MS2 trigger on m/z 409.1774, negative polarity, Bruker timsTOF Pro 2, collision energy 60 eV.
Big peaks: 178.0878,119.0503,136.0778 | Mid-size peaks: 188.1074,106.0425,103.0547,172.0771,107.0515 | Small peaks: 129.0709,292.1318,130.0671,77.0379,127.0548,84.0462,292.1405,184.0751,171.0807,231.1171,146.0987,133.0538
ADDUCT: [M-H]-
FORMULA: C23H26N2O5
SMILES: C(Cc1ccc(OCC(=O)O)cc1)NC(=O)CC1c2ccccc2CCN1C(C)=O
